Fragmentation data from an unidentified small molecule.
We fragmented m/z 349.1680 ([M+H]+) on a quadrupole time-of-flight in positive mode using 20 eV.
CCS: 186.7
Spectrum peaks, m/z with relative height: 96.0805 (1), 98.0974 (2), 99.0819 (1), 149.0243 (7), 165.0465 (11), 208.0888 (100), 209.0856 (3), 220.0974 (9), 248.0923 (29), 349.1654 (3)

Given [M+H]+, one obtains M = 349.1680 - 1.0073 = 348.1607 Da.
Taking C17H21FN4O3 from the 58 candidates at 10 ppm (+2.7 ppm error, RDBE 9).
Product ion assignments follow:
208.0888 C10H11FN3O+, loss of C7H11NO2
165.0465 C8H6FN2O+, loss of C9H16N2O2
Portions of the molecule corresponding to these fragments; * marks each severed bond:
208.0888 *NC(C)c1nc(-c2cccc(F)c2)no1
165.0465 *c1nc(-c2cccc(F)c2)no1
Structure: C1(O)CC(NC(=O)NC(C)c2nc(-c3cccc(F)c3)no2)C1(C)C (C17H21FN4O3).
Note: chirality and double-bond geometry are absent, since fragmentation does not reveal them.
